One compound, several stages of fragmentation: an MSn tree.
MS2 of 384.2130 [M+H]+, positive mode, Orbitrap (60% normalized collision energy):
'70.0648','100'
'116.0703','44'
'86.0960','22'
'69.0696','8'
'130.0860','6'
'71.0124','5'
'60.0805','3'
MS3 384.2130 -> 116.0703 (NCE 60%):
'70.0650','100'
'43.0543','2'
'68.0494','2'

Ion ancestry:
C18H30N3O6+ -(C13H20N2O4)-> C5H10NO2+
Identify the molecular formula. C18H29N3O6. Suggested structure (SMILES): O=C(NC(C(=O)N1CCCC1C(=O)O)C(C)CC)C1OC1C(=O)NCCC.
